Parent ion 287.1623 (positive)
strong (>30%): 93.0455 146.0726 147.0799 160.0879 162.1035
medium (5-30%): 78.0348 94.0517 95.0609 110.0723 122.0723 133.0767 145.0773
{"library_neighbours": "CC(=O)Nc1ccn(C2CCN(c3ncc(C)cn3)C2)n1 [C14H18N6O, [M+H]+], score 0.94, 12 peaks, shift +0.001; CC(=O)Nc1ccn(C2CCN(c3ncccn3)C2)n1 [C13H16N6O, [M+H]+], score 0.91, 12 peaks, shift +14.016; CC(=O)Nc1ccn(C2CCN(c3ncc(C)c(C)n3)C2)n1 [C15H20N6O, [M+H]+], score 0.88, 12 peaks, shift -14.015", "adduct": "[M+H]+", "neutral_mass": "286.1542", "candidate_formulas": "C14H18N6O (+2.8 ppm), C8H20F2N6O3 (-5.1 ppm), C10H24ClFN4O2 (-7.5 ppm); 20 CHNOPSFCl formulas within 10 ppm", "formula": "C14H18N6O", "groups": "amide; pyrrolidine; pyrazole; pyrimidine", "smiles": "CC(=O)Nc1ccn(C2CCN(c3nccc(C)n3)C2)n1", "instrument": "Bruker timsTOF Pro 2", "collision_energy": "60 eV", "ccs": "161.7"}
